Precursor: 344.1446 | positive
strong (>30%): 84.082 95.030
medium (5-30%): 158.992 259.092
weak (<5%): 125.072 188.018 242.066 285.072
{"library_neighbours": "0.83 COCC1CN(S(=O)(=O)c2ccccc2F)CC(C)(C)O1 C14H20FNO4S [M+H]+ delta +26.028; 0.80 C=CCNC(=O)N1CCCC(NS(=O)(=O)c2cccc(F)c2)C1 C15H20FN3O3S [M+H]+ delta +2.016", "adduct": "[M+H]+", "neutral_mass": "343.1366", "candidate_formulas": "C15H22FN3O3S (+2.1 ppm), C13H27FNO4PS (-2.7 ppm), C15H22F5NS (-5.8 ppm), C17H23ClFNO3 (+6.6 ppm); 60 CHNOPSFCl formulas within 10 ppm", "formula": "C15H22FN3O3S", "fragments": "158.992 C6H4FO2S+; 95.030 C6H4F+; 84.082 C5H10N+", "diagnostic_ions": "84.082 = tetrahydropyridinium (piperidine type)", "rdbe": "6", "smiles": "CC(C)NC(=O)N1CCCC(NS(=O)(=O)c2cccc(F)c2)C1", "instrument": "Bruker timsTOF Pro 2", "collision_energy": "40 eV", "ccs": "178.6"}
